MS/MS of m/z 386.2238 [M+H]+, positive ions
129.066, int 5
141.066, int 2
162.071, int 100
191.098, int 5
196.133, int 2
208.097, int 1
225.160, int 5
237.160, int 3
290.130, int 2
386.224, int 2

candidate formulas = C22H28FN3O2 (-0.1 ppm), C16H34Cl2FN5 (-2.6 ppm), C25H27N3O (+2.9 ppm); 26 CHNOPSFCl formulas within 5 ppm
formula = C22H28FN3O2
precursor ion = C22H29FN3O2+
class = Indoles and derivatives / Indoles
smiles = N(C(=O)C1CC(=O)N(CCc2c[nH]c3ccc(F)cc23)C1)C1CCCCCC1
instrument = Orbitrap ID-X
collision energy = 30% (normalized)
